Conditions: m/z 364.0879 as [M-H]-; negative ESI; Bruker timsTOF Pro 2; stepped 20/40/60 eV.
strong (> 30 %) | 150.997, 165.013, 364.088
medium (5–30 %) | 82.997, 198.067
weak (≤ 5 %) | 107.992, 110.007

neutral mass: 365.0946
precursor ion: C18H14N5O2S-
fragments: 198.067 C11H8N3O-; 165.013 C7H5N2OS-; 150.997 C6H3N2OS-
formula: C18H15N5O2S
smiles: O=C(Cn1cnc2sccc2c1=O)NCc1cnn(-c2ccccc2)c1
name: 2-{4-oxo-3H,4H-thieno[2,3-d]pyrimidin-3-yl}-N-[(1-phenyl-1H-pyrazol-4-yl)methyl]acetamide
